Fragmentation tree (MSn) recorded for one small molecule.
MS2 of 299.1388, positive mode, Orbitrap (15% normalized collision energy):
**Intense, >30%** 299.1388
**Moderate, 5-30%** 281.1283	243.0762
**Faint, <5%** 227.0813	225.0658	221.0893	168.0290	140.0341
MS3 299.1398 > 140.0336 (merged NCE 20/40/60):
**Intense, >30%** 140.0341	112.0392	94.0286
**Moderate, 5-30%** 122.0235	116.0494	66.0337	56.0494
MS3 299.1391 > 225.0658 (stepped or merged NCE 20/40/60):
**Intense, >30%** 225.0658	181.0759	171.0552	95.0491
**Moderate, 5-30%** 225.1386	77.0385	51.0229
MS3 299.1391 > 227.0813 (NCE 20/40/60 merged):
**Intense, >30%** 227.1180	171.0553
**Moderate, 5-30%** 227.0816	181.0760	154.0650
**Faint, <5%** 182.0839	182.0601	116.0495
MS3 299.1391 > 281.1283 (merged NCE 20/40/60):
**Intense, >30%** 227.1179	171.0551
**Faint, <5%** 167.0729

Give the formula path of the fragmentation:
C17H19N2O3+ -(C4H10O)-> C13H9N2O2+
C17H19N2O3+ -(C4H8O)-> C13H11N2O2+
C17H19N2O3+ -(H2O)-> C17H17N2O2+
What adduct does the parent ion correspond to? [M+H]+
What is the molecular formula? C17H18N2O3
Candidate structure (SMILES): CCCCN(C(=O)c1cccc(C(=O)O)n1)c1ccccc1
